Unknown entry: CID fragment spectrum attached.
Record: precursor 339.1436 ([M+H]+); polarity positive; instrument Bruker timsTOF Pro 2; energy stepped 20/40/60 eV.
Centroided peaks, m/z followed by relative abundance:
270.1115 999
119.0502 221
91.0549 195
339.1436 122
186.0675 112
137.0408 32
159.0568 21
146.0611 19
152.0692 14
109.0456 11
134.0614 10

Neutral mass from [M+H]+: 339.1436 - 1.0073 = 338.1363 Da.
Formula: C16H17F3N4O, +2.6 ppm, RDBE 9 (one of 56 candidates at 10 ppm).
Observed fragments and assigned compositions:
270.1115 C14H15F3NO+, loss of C2H3N3
186.0675 C10H8N3O+, loss of C6H10F3N
119.0502 C8H7O+, loss of C8H11F3N4
These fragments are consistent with 1-{2-[(1H-1,2,4-triazol-1-yl)methyl]benzoyl}-4-(trifluoromethyl)piperidine, C16H17F3N4O (O=C(c1ccccc1Cn1cncn1)N1CCC(C(F)(F)F)CC1).
